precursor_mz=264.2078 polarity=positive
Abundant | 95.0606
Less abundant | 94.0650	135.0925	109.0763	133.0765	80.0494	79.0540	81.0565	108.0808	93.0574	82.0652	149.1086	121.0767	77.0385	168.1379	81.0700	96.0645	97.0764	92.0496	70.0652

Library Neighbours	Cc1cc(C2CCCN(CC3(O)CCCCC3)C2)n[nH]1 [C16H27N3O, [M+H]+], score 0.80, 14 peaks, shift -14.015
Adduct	[M+H]+
Neutral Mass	263.1998
Candidate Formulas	C12H26FN3O2 (-1.5 ppm), C15H25N3O (+2.9 ppm), C14H30ClNO (-4.1 ppm), C8H22FN9 (+8.8 ppm), C12H29N3OS (-9.9 ppm); 6 CHNOPSFCl formulas within 10 ppm
Formula	C15H25N3O
Fragments	135.0925 C8H11N2+, 133.0765 C8H9N2+, 109.0763 C6H9N2+, 95.0606 C5H7N2+, 94.0650 C6H8N+, 81.0565 C5H7N+, 80.0494 C5H6N+, 79.0540 C6H7+
Smiles	Cc1cc(C2CCCN(CC3CCCCO3)C2)n[nH]1
Instrument	Bruker timsTOF Pro 2
Collision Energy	60 eV
Ccs	166.3
